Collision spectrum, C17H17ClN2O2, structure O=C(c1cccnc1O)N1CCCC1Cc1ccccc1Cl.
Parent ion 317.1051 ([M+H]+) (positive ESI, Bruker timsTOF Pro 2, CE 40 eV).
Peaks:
{94.029, 13} <C5H4NO+>; {121.040, 4} <C6H5N2O+>; {122.024, 100} <C6H4NO2+>
{125.016, 19} <C7H6Cl+>; {144.093, 5} <C11H12+>; {151.031, 3} <C9H8Cl+>
{179.063, 4} <C11H12Cl+>; {196.089, 12} <C11H15ClN+>
